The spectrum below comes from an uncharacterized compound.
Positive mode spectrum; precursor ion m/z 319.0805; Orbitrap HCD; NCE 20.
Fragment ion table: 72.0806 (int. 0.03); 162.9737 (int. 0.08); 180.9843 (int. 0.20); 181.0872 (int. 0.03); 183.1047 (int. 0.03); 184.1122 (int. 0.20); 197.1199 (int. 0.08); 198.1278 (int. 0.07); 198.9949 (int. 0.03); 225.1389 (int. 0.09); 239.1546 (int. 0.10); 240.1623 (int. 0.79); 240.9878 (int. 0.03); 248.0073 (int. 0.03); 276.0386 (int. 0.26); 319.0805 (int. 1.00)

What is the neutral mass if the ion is [M+H]+? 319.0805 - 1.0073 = 318.0732 Da.
The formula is C16H19BrN2 (+0.2 ppm, RDBE 8).
Subformula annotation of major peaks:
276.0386 C14H15BrN+, loss of C2H5N
240.1623 C16H20N2+, loss of a bromine radical (Br)
239.1546 C16H19N2+, loss of hydrogen bromide (BrH)
225.1389 C15H17N2+, loss of CH3Br
184.1122 C13H14N+, loss of C3H6BrN
Fragment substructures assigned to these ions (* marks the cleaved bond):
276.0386 *CCn1c2c(c3cc(Br)ccc31)CCCC2*
240.1623 *c1ccc2c(c1)c1c3n2CCN(CC)C3CCC1
239.1546 *c1ccc2c(c1)c1c3n2CCN(CC)C3CCC1
225.1389 *CN1CCn2c3c(c4cc(*)ccc42)CCCC31
Answer: Antidepressant agent 1; C16H19BrN2; CCN1CCn2c3c(c4cc(Br)ccc42)CCCC31
